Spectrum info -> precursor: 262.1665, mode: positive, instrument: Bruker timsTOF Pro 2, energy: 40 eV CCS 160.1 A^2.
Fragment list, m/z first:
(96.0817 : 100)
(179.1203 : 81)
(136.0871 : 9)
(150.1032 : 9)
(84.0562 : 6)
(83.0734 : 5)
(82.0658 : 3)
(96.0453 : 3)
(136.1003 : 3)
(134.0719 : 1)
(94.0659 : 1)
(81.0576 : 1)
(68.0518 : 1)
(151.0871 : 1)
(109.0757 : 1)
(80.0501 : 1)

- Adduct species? [M+H]+
- Give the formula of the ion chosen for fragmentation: C13H20N5O+
- Which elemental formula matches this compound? C13H19N5O
- RDBE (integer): 7
- Functional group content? tertiary amine, piperidine
- Molecule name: 1-[(5-methyl-1,2-oxazol-3-yl)methyl]-2-(5-methyl-1H-1,2,4-triazol-3-yl)piperidine
- Compound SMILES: C(c1cc(C)on1)N1CCCCC1c1n[nH]c(C)n1
